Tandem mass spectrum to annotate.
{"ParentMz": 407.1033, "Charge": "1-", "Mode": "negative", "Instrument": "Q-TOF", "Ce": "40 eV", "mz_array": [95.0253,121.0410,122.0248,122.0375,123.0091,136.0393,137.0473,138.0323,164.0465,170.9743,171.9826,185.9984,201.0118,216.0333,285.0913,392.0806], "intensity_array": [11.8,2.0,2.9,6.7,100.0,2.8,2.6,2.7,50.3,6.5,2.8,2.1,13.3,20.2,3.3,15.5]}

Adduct [M-H]- -> M = 407.1033 + 1.0073 = 408.1106 Da
Mass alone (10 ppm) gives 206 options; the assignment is C17H20N4O6S, error +0.5 ppm, RDBE 10.
Product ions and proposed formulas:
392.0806 C16H16N4O6S-, loss of a methyl radical (CH3)
285.0913 C12H17N2O4S-, loss of C5H2N2O2
216.0333 C8H10NO4S-, loss of C9H9N3O2
164.0465 C7H6N3O2-, loss of C10H13NO4S
122.0375 C5H4N3O-, loss of C12H15NO5S
95.0253 C4H3N2O-, loss of C13H16N2O5S
Which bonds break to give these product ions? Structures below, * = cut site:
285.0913 *N1CCN(S(=O)(=O)c2ccc(OC)c(OC)c2)CC1
216.0333 *N(*)S(=O)(=O)c1ccc(OC)c(OC)c1
95.0253 *c1ccc(=O)[nH]n1
The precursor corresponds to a C17H20N4O6S species with structure S(=O)(=O)(c1ccc(OC)c(OC)c1)N1CCN(C(=O)c2ccc(=O)[nH]n2)CC1.
